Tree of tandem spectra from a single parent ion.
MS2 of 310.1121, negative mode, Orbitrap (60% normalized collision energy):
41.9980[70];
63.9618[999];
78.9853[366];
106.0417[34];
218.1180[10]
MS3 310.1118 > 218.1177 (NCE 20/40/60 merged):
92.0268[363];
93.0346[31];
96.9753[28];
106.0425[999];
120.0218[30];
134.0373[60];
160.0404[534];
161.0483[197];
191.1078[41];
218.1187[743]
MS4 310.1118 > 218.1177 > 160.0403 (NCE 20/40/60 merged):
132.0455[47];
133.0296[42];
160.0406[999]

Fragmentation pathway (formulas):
C15H20NO4S- -(C2H4O2S)-> C13H16NO2- -(C4H10)-> C9H6NO2-
ADDUCT	[M-H]-
FORMULA	C15H21NO4S
SMILES	CCCCOc1ccc(C(=O)NC2CCS(=O)(=O)C2)cc1
